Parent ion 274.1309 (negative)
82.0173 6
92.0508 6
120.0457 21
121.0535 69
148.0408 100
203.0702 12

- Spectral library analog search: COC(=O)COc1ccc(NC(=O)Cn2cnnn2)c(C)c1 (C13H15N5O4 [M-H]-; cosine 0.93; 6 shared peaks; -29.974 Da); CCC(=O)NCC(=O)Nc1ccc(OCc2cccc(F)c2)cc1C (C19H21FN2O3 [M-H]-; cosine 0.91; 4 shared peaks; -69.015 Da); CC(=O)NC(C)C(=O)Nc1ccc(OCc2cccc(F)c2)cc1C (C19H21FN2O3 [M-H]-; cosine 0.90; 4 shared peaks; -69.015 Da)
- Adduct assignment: [M-H]-
- Elemental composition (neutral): C13H17N5O2
- Peak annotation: 148.0408 C8H6NO2-; 120.0457 C7H6NO-; 92.0508 C6H6N-
- Groups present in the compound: amide; benzene ring
- Top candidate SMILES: CCCOc1ccc(NC(=O)Cn2cnnn2)c(C)c1
- Which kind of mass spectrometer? Bruker timsTOF Pro 2
- Collision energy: 40 eV
- Collision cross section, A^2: 170.8
